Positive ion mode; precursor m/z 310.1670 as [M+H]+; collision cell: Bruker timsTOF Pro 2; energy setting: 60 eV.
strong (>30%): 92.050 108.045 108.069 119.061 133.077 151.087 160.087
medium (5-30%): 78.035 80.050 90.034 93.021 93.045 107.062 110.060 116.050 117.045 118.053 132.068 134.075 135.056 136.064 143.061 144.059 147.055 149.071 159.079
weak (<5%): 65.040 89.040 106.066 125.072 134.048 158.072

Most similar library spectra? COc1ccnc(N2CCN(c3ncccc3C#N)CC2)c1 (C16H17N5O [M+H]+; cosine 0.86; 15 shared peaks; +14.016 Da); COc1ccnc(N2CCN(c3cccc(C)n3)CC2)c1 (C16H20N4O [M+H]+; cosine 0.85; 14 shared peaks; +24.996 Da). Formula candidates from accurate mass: C14H28FNOS2 (+0.3 ppm), C17H19N5O (+2.5 ppm), C9H23N7O3S (+4.6 ppm); 21 CHNOPSFCl formulas within 10 ppm. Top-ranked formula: C17H19N5O. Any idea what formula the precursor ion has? C17H20N5O+. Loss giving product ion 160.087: C8H10N2O. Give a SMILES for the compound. COc1ccnc(N2CCN(c3nc(C)ccc3C#N)CC2)c1.
